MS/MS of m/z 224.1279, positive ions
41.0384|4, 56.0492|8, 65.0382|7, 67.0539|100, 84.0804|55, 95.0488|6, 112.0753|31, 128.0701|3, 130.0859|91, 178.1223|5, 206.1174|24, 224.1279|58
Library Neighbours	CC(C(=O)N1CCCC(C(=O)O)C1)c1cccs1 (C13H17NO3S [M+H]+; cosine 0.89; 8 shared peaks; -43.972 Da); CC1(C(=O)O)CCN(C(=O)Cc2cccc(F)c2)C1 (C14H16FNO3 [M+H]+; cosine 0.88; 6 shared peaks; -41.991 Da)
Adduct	[M+H]+
Neutral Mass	223.1208
Formula	C12H17NO3
Neutral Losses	H2O (water) to 206.1174
Smiles	C1C(C(=O)O)CCCN1C(=O)C1CC=CC1
Instrument	Orbitrap ID-X
Collision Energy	stepped or merged NCE 20/30/60
